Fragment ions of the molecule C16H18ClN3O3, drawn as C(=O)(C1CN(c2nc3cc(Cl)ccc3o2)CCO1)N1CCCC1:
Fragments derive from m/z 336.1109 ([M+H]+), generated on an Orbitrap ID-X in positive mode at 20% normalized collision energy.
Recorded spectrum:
- dominant (30-100%): 336.1107
- intermediate (5-30%): 237.0427
- minor (0-5%): 265.0376
